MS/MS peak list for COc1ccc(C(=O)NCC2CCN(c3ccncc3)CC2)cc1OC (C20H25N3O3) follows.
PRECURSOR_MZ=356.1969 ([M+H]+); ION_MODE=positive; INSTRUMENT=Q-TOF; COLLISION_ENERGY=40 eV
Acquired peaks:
peak_mz	int	Ion
137.060	6	C8H9O2+
165.055	100	C9H9O3+
175.124	5	C11H15N2+
298.156	3	C17H20N3O2+
311.164	2
312.171	8	C18H22N3O2+
340.166	38	C19H22N3O3+
356.198	11	C20H26N3O3+
